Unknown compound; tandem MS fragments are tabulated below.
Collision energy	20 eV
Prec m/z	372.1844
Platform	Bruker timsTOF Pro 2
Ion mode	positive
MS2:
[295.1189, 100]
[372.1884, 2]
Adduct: [M+K]+
Formula: C19H28FN3O
Smiles: CC(N)C1CCCN(C(=O)C2CCCN2Cc2ccc(F)cc2)C1
